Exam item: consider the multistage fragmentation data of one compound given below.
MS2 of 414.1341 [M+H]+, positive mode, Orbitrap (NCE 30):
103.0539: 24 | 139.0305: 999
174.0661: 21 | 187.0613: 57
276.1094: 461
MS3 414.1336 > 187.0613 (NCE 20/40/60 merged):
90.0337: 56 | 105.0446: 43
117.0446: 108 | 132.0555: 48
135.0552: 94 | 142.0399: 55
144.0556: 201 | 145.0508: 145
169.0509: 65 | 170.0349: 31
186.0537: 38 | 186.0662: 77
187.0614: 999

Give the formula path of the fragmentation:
C20H21ClN5O3+ -(C11H14ClNO2)-> C9H7N4O+
{"formula": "C20H20ClN5O3", "smiles": "[nH]1cnc2cc(N3CCN(C(C)c4ccccc4Cl)CC3)c([N+](=O)[O-])cc2c1=O"}
